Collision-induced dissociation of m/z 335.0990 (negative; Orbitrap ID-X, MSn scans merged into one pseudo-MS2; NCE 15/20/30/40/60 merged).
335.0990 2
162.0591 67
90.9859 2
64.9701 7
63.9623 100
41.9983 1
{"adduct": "[M-H]-", "candidate_formulas": "C14H24O5S2 (-0.7 ppm), C12H18F2N4O3S (-1.5 ppm), C14H16N4O6 (-2.1 ppm); 36 CHNOPSFCl formulas within 5 ppm", "formula": "C12H18F2N4O3S", "fragments": "162.0591 C6H12NO2S-; 64.9701 HO2S-; 63.9623 O2S-", "groups": "sulfone, urea, pyrazole", "smiles": "CC1CCN(C(=O)Nc2cnn(CC(F)F)c2)CCS1(=O)=O", "name": "N-[1-(2,2-difluoroethyl)-1H-pyrazol-4-yl]-7-methyl-1,1-dioxo-1lambda6,4-thiazepane-4-carboxamide"}
